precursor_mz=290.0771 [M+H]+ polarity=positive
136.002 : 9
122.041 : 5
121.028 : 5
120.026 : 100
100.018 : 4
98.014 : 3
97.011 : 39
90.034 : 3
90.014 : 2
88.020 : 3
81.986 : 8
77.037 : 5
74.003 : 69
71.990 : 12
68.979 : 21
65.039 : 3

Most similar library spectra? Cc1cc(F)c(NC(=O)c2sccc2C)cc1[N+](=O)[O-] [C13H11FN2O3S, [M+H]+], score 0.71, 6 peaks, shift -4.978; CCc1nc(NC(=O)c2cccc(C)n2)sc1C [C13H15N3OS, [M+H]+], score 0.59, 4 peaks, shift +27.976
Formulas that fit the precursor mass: C11H13F2N3O2S (+0.6 ppm), C14H15N3S2 (-3.2 ppm), C14H12FN3OS (+4.5 ppm), C11H16FN3OS2 (-7.1 ppm); 43 CHNOPSFCl formulas within 10 ppm
Chemical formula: C11H13F2N3O2S
Which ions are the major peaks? 122.041 C4H6F2NO+, 120.026 C4H4F2NO+
In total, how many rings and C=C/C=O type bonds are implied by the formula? 6
Name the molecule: 4-(4-cyclopropyl-1,2,3-thiadiazole-5-carbonyl)-6,6-difluoro-1,4-oxazepane
Give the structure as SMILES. C(=O)(c1snnc1C1CC1)N1CCOCC(F)(F)C1
Instrument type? Bruker timsTOF Pro 2
Collision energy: 60 eV
Collision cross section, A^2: 156.9
